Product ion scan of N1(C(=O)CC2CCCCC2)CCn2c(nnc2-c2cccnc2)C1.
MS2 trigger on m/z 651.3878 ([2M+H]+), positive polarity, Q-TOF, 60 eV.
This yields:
Dominant: 202.109 326.197 | Intermediate: 159.068 | Minor: 97.101
